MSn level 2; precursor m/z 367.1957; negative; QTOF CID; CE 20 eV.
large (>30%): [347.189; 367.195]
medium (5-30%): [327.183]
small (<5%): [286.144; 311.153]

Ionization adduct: [M-H]-
Which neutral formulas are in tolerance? C18H26F2N4O2 (+1.6 ppm), C17H31ClF2N2O2 (-3.4 ppm), C12H29ClN8O3 (-5.8 ppm), C15H30F2N4O2S (-7.5 ppm), C17H34Cl2N2O2 (+8.8 ppm); 49 CHNOPSFCl formulas within 10 ppm
MolecularFormula: C18H26F2N4O2
Can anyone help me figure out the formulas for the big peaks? 347.189 C18H24FN4O2-; 327.183 C18H23N4O2-
Functional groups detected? amide; lactam; pyrazole
Which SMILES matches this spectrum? CC1CC(NC(=O)C2CC(F)(F)CCC2(C)C)C(=O)N1c1cnn(C)c1
